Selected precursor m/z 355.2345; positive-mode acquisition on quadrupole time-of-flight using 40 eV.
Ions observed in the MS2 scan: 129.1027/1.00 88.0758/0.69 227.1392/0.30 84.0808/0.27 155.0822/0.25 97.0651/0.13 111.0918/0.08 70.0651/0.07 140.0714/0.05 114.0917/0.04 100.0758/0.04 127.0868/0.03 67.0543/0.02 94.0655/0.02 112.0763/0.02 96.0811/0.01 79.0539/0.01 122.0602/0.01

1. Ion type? [M+H]+
2. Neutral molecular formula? C17H30N4O4
3. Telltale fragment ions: 100.0758 = methylene-morpholinium, 84.0808 = tetrahydropyridinium (piperidine type)
4. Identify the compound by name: 3-(1-methyl-2-oxopiperidin-3-yl)-1-{[4-(morpholin-4-yl)oxan-4-yl]methyl}urea
5. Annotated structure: CN1CCCC(NC(=O)NCC2(N3CCOCC3)CCOCC2)C1=O
